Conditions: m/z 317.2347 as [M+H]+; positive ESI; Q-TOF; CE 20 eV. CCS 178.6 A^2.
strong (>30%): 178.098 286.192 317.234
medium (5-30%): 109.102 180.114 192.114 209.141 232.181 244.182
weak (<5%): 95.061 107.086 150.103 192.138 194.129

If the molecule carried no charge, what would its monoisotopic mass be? 316.2263. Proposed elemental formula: C18H28N4O. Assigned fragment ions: 286.192 C17H24N3O+; 244.182 C15H22N3+; 232.181 C14H22N3+; 209.141 C10H17N4O+; 192.114 C10H14N3O+; 180.114 C9H14N3O+; 178.098 C9H12N3O+; 109.102 C8H13+. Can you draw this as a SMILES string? CN1C(=O)CCC(NC2CCC3(CC2)CC3)C1c1ccnn1C.
